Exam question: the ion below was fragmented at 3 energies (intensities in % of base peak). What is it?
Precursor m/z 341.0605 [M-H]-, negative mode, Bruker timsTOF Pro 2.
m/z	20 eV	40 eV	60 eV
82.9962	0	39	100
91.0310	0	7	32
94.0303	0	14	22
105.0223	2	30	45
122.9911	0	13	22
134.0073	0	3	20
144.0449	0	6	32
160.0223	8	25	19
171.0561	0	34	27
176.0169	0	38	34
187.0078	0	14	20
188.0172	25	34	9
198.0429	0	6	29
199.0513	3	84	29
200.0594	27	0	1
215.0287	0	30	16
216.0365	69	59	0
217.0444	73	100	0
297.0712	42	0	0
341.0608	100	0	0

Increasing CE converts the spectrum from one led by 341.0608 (C17H13N2O4S-) to one led by 82.9962 (C4H3S-).
What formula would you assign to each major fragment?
297.0712 C16H13N2O2S-, 217.0444 C11H9N2OS-, 216.0365 C11H8N2OS-, 215.0287 C11H7N2OS-, 200.0594 C11H8N2O2-, 199.0513 C11H7N2O2-, 198.0429 C11H6N2O2-, 171.0561 C10H7N2O-
What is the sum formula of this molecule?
C17H14N2O4S
Inferred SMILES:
O=C(O)c1cccc(C(=O)N(Cc2ccco2)Cc2cccs2)n1
